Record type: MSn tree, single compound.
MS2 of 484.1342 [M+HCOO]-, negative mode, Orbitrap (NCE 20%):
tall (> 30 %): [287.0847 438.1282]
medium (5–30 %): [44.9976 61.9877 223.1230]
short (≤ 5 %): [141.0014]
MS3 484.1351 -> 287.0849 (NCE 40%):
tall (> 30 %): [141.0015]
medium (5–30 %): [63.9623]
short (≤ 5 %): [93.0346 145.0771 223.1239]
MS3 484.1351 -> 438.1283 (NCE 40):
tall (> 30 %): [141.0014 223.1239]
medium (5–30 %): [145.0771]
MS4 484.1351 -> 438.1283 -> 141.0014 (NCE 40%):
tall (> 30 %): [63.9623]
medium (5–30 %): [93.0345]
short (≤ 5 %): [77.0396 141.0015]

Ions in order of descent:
C24H23FN3O5S- -(C9H8FNO3)-> C15H15N2O2S-
C24H23FN3O5S- -(CH2O2)-> C23H21FN3O3S- -(C17H16FN3O)-> C6H5O2S-
Elemental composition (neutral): C23H22FN3O3S
Compound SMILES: O=C(NCc1ccc(F)cc1)Nc1ccc2c(c1)N(S(=O)(=O)c1ccccc1)CCC2
